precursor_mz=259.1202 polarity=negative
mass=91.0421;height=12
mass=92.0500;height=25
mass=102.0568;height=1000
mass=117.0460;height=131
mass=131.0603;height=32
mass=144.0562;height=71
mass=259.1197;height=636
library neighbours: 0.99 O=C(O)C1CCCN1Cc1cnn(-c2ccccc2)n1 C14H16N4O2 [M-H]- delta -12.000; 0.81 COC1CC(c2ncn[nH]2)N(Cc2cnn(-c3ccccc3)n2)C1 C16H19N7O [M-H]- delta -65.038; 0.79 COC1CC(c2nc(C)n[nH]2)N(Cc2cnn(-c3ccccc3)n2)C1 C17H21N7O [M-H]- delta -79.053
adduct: [M-H]-
formula: C13H16N4O2
precursor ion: C13H15N4O2-
rdbe: 8
smiles: N(C)(Cc1cnn(-c2ccccc2)n1)C(C)C(=O)O
instrument: Bruker timsTOF Pro 2
collision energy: 20/40/60 eV combined
ccs: 168.8
